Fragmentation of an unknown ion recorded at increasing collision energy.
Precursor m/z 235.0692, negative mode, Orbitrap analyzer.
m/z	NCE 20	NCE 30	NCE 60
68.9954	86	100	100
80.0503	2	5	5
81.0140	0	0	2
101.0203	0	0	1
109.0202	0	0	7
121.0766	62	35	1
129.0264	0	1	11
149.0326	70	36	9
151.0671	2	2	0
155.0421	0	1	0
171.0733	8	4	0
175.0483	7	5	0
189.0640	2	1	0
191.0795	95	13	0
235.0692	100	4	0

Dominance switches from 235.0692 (C9H10F3N2O2-) to 68.9954 (CF3-) across the collision energy range.
Q: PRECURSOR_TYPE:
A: [M-H]-
Q: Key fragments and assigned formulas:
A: 191.0795 C8H10F3N2-; 149.0326 C5H4F3N2-; 129.0264 C5H3F2N2-; 121.0766 C7H9N2-; 68.9954 CF3-
Q: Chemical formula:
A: C9H11F3N2O2
Q: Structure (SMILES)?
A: Cc1cn(C(C)(C)C(=O)O)nc1C(F)(F)F
